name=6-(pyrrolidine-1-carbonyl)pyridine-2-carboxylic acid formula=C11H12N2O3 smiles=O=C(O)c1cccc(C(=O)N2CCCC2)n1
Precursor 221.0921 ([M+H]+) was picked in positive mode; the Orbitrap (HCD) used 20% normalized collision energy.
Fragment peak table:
tall [over 30%]: 221.0919
medium [5 to 30%]: 175.0864 193.0970
short [up to 5%]: 124.0392 140.0341
